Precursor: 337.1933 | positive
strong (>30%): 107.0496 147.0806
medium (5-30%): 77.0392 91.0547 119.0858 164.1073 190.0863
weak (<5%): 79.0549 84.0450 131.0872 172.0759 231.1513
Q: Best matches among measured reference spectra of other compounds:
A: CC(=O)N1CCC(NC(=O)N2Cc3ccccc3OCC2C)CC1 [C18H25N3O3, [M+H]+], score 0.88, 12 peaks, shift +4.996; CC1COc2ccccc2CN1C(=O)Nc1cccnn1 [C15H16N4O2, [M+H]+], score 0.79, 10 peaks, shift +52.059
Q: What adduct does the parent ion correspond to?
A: [M+H]+
Q: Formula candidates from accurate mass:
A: C18H25FN2O3 (+3.3 ppm), C18H28N2O2S (-3.3 ppm), C13H28N4O4S (+8.6 ppm); 33 CHNOPSFCl formulas within 10 ppm
Q: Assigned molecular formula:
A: C18H25FN2O3
Q: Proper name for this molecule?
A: N-{[4-(fluoromethyl)oxan-4-yl]methyl}-2-methyl-2,3,4,5-tetrahydro-1,4-benzoxazepine-4-carboxamide
Q: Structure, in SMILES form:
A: CC1CN(C(=O)NCC2(CF)CCOCC2)Cc2ccccc2O1
Q: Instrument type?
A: Bruker timsTOF Pro 2
Q: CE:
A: 40 eV
